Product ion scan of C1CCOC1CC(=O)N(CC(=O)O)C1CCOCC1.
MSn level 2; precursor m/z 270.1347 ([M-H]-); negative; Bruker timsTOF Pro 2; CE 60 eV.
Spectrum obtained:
81.0346 61 C5H5O-
83.0489 82 C5H7O-
112.0768 261 C6H10NO-
142.0889 91 C7H12NO2-
158.0820 999 C7H12NO3-
Ion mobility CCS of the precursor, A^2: 188.6
